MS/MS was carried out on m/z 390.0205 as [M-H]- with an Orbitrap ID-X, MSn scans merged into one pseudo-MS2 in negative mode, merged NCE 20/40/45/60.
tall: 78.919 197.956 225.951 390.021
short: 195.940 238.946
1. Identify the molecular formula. C15H14BrN5O3
2. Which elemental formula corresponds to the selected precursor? C15H13BrN5O3-
3. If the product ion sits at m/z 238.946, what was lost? C7H9N3O
4. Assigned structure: O=C1COc2cc(Br)cc(C(=O)NCc3nncn3C3CC3)c2N1
